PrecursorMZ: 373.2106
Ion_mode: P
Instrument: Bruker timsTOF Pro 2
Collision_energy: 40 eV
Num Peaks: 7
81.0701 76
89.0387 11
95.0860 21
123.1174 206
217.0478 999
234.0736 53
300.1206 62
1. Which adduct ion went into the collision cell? [M+H]+
2. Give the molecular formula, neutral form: C19H27F3N2O2
3. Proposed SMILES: CC1(C)CC(NC(=O)c2ccc(COCC(F)(F)F)cc2)CC(C)(C)N1
